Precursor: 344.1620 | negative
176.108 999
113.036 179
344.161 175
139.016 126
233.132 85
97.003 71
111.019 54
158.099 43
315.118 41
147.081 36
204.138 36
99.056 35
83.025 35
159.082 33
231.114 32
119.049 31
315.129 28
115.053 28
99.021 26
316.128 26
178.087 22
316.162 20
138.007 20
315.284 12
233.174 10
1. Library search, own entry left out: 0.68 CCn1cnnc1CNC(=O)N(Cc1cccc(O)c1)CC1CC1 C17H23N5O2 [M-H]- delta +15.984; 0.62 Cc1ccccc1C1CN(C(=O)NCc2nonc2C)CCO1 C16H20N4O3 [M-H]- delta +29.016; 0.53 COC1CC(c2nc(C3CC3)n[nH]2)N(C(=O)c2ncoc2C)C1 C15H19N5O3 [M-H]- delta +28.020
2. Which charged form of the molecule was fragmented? [M-H]-
3. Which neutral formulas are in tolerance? C10H25ClFN7O3 (+0.4 ppm), C18H23N3O4 (+1.2 ppm), C19H19N7 (-2.7 ppm); 48 CHNOPSFCl formulas within 10 ppm
4. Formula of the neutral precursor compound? C18H23N3O4
5. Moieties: amide, imide, urea, benzene ring, piperidine
6. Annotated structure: c1ccc(OCC)c(C2CCN(C(=O)CN3C(=O)CNC3=O)CC2)c1
7. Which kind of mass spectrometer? Bruker timsTOF Pro 2
8. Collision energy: 40 eV
9. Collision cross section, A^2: 182.7
